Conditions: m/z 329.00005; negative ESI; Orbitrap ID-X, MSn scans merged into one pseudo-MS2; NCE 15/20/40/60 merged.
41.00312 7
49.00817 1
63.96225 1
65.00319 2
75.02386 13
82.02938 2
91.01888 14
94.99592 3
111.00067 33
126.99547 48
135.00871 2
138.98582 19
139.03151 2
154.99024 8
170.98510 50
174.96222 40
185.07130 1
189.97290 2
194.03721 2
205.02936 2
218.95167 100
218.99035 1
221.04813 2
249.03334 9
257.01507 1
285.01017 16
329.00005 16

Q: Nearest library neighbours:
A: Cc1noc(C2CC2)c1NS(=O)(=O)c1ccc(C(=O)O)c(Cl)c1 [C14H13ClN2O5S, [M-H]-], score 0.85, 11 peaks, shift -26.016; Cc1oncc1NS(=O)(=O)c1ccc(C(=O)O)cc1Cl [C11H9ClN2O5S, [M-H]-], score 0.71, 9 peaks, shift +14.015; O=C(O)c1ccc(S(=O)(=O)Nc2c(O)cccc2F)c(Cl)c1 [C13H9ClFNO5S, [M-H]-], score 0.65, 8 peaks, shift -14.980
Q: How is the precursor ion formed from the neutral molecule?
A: [M-H]-
Q: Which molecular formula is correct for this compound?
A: C12H11ClN2O5S
Q: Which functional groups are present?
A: carboxylic acid; sulfonamide; benzene ring; aryl chloride
Q: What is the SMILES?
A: CCc1oncc1NS(=O)(=O)c1ccc(C(=O)O)c(Cl)c1
Q: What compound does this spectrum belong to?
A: 2-chloro-4-[(5-ethyl-1,2-oxazol-4-yl)sulfamoyl]benzoic acid
